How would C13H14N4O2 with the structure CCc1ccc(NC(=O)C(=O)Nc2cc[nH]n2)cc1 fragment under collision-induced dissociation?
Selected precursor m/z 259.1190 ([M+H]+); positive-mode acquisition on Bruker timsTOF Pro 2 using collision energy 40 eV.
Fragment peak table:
77.039:8[C6H5+] 82.040:17[C3H4N3+] 84.056:30[C3H6N3+] 93.071:16[C7H9+] 105.071:8[C8H9+] 110.036:100[C4H4N3O+] 120.082:29[C8H10N+] 122.097:12[C8H12N+]
CCS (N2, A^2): 168.9
